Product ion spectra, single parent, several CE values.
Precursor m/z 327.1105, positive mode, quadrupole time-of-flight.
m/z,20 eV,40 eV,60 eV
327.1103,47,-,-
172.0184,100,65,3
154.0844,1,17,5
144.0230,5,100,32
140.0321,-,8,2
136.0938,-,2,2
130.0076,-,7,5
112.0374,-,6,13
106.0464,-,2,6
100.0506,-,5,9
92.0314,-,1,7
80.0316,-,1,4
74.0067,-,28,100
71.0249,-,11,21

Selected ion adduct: [M+H]+
Can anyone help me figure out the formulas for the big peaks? 172.0184 C5H6N3O2S+, 154.0844 C6H11F3N+, 144.0230 C4H6N3OS+, 112.0374 C3H5F3N+
Elemental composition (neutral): C11H17F3N4O2S
Identify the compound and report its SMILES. CC(C)CN(CC(F)(F)F)C(=O)CSc1n[nH]c(=O)n1C
